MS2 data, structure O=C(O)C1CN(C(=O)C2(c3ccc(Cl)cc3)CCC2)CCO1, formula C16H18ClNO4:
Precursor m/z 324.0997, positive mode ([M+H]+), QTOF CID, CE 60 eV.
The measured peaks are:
101.039 262 = C8H5+, 102.047 404 = C8H6+, 115.055 311 = C9H7+, 116.062 172 = C9H8+, 125.016 577 = C7H6Cl+, 129.070 394 = C10H9+, 130.078 427 = C10H10+, 137.016 1000 = C8H6Cl+
